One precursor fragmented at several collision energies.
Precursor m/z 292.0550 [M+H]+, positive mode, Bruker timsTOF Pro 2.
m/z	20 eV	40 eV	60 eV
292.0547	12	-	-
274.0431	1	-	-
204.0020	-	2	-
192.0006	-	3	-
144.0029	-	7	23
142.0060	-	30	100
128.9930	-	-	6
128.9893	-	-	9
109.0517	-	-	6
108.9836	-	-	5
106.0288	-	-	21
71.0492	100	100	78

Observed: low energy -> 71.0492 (C4H7O+) base peak; high energy -> 142.0060 (C6H5ClNO+) base peak.
{"fragments": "142.0060 C6H5ClNO+; 106.0288 C6H4NO+; 71.0492 C4H7O+", "formula": "C12H12ClF2NO3", "smiles": "O=C(Nc1ccc(OC(F)F)c(Cl)c1)C1CCCO1"}
